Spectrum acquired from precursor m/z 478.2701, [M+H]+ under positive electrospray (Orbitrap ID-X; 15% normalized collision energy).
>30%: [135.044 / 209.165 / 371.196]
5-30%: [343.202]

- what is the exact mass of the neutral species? 477.2628
- What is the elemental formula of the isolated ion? C28H36N3O4+
- Exercise: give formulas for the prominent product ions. 371.196 C21H27N2O4+; 343.202 C20H27N2O3+; 209.165 C12H21N2O+; 135.044 C8H7O2+
- Suggest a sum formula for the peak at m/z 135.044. C8H7O2+
- Anyone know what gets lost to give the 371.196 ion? C7H9N
- Diagnostic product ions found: 135.044 = methylenedioxybenzyl or methoxybenzoyl
- From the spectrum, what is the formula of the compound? C28H35N3O4
- In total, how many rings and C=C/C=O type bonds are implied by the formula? 13
- What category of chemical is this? Benzene and substituted derivatives / Benzoic acids and derivatives
- Detected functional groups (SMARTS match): amide; methoxy; benzene ring; piperidine
- Output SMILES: COc1ccc(C(=O)N(C2CCCC2)C2(C(=O)NCc3ccccc3)CCN(C(C)=O)CC2)cc1
- Compound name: 1-ACETYL-N-BENZYL-4-(N-CYCLOPENTYL4-METHOXYBENZAMIDO)PIPERIDINE-4-CARBOXAMIDE
